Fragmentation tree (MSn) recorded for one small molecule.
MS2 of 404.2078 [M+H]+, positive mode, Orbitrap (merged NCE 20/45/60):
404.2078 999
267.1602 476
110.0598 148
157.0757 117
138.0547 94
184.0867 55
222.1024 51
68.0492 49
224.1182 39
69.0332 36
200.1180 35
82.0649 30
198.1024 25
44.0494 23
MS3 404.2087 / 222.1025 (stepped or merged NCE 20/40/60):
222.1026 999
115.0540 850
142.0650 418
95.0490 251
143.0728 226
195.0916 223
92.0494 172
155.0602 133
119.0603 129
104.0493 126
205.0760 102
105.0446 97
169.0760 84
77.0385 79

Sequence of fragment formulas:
C23H26N5O2+, minus C9H14N2O2 gives C14H12N3+
formula: C23H25N5O2
smiles: c1cccc(-c2ccc(N3CC4CN(C(=O)Cc5c(C)noc5C)CC4C3)nn2)c1
